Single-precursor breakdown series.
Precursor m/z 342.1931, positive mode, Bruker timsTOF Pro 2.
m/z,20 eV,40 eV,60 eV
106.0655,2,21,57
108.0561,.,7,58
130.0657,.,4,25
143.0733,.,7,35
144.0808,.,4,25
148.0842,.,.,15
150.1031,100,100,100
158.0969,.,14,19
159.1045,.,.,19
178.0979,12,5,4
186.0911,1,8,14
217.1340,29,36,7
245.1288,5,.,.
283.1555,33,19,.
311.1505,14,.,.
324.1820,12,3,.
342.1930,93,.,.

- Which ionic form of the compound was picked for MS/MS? [M+H]+
- Fragment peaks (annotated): 324.1820 C18H22N5O+; 311.1505 C17H19N4O2+; 283.1555 C16H19N4O+; 217.1340 C13H17N2O+; 186.0911 C12H12NO+; 178.0979 C9H12N3O+; 159.1045 C11H13N+; 158.0969 C11H12N+
- Which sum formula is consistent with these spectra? C18H23N5O2
- Annotation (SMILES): CNC(=O)Cc1ccc(NC2CCCN(c3cnn(C)c3)C2=O)cc1
- Which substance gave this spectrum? N-methyl-2-(4-{[1-(1-methyl-1H-pyrazol-4-yl)-2-oxopiperidin-3-yl]amino}phenyl)acetamide
